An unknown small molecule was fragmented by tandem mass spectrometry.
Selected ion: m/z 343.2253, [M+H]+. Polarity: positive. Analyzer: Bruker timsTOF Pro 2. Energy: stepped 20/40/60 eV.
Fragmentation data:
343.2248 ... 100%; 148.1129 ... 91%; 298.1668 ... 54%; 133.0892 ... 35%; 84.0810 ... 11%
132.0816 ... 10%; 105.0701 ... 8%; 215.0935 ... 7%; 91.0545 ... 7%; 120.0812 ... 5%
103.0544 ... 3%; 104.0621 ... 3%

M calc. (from [M+H]+): 343.2253 - 1.0073 = 342.2180 Da
Candidates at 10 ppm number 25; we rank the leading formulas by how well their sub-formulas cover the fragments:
C18H26N6O +3.5 ppm, 100%
C15H27FN6O2 +0.2 ppm, 97%
C18H34N2S2 +4.9 ppm, 94%
C17H30N2O5 +7.5 ppm, 94%
C18H26N6O was retained as the molecular formula: +3.5 ppm, RDBE 9, best fragment agreement.
Here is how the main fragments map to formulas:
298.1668 C16H20N5O+, loss of dimethylamine or ethylamine (C2H7N)
215.0935 C11H11N4O+, loss of C7H16N2
148.1129 C10H14N+, loss of C8H13N5O
133.0892 C9H11N+, loss of C9H16N5O
132.0816 C9H10N+, loss of C9H17N5O
105.0701 C8H9+, loss of C10H18N6O
84.0810 C5H10N+, loss of C13H17N5O; tetrahydropyridinium (piperidine type)
Structural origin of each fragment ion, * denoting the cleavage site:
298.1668 *CC(NC(=O)c1cn(C2CCNCC2)nn1)c1ccccc1
215.0935 *CC(NC(=O)c1cn(*)nn1)c1ccccc1
148.1129 *C(CN(C)C)c1ccccc1
105.0701 *CC(*)c1ccccc1
We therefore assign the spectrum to c1c(C(=O)NC(CN(C)C)c2ccccc2)nnn1C1CCNCC1, a compound of formula C18H26N6O.
